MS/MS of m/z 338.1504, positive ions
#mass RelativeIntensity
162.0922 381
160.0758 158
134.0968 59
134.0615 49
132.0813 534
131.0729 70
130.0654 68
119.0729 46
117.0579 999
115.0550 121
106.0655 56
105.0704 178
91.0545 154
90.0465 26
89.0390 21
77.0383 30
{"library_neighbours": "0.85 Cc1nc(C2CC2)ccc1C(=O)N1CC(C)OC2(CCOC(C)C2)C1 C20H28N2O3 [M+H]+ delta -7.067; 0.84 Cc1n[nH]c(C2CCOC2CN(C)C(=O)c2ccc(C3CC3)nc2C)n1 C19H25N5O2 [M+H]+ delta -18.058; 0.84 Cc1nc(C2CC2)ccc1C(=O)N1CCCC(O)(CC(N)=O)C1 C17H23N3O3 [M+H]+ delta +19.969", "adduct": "[M+H]+", "candidate_formulas": "C19H19N3O3 (+1.4 ppm), C19H19F4N (-6.6 ppm), C14H25FNO5P (-6.9 ppm), C14H17F2N7O (-9.3 ppm); 50 CHNOPSFCl formulas within 10 ppm", "formula": "C19H19N3O3", "fragments": "162.0922 C10H12NO+, 160.0758 C10H10NO+, 132.0813 C9H10N+, 117.0579 C8H7N+, 105.0704 C8H9+", "smiles": "CC(Nc1ccc2c(c1)COC2)C(=O)N1CC(=O)Nc2ccccc21", "instrument": "Bruker timsTOF Pro 2", "collision_energy": "60 eV", "ccs": "180.8"}
